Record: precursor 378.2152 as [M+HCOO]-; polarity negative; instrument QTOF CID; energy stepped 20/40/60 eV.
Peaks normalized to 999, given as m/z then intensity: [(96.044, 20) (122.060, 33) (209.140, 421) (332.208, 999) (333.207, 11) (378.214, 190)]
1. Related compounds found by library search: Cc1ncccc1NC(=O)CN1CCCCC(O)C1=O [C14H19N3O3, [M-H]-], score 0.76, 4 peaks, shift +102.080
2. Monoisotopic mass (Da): 333.2165
3. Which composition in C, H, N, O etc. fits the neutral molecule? C17H27N5O2
4. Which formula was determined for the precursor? C18H28N5O4-
5. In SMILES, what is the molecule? CCc1nn(C)c(CC)c1CNC(=O)NC(C)c1c(C)noc1C
6. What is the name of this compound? 3-[(3,5-diethyl-1-methyl-1H-pyrazol-4-yl)methyl]-1-[1-(3,5-dimethyl-1,2-oxazol-4-yl)ethyl]urea
